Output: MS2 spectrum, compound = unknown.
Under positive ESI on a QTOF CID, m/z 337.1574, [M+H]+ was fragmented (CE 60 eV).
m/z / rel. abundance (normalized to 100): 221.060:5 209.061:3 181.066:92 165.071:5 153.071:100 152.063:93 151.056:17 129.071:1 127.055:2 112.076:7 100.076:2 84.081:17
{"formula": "C20H20N2O3", "smiles": "NC(=O)C1CCCN(C(=O)Cc2cc3c(ccc4ccccc43)o2)C1"}
